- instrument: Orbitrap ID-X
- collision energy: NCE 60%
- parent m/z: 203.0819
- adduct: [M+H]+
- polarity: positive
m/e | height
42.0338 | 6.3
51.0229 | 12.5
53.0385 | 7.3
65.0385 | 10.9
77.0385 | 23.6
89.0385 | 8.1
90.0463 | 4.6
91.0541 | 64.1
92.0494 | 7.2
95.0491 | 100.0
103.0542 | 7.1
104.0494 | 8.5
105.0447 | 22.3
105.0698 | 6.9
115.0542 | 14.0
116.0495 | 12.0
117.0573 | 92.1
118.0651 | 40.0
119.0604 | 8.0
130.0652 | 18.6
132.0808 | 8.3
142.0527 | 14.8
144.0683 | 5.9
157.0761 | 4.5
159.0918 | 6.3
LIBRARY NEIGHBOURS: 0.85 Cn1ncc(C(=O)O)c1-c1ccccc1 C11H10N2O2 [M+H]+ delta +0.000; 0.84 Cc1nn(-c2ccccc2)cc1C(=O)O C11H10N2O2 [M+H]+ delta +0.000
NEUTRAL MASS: 202.0742
FORMULA: C11H10N2O2
FRAGMENTS: 159.0918 C10H11N2+; 142.0527 C9H6N2+; 77.0385 C6H5+
SMILES: Cc1c(C(=O)O)cnn1-c1ccccc1
